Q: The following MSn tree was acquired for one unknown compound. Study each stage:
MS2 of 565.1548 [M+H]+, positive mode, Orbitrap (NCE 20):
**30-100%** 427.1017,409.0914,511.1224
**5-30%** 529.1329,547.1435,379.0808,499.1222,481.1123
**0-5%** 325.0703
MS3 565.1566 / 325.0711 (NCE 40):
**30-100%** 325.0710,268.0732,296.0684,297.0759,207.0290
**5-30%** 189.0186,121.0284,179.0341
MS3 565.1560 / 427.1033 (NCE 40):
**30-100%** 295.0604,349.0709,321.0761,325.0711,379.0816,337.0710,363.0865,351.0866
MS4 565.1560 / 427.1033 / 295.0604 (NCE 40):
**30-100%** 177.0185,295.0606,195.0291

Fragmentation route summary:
C26H29O14+, minus C8H16O8 gives C18H13O6+
C26H29O14+, minus C4H10O5 gives C22H19O9+, minus C5H8O4 gives C17H11O5+
1. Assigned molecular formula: C26H28O14
2. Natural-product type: Shikimates and Phenylpropanoids; Flavonoids; Flavones
3. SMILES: O=c1cc(-c2ccc(O)cc2)oc2c(C3OC(CO)C(O)C(O)C3O)c(O)c(C3OCC(O)C(O)C3O)c(O)c12
4. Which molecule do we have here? Vicenin-1
5. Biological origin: Passiflora incarnata, Vicia faba, Vitex polygama and 37 more
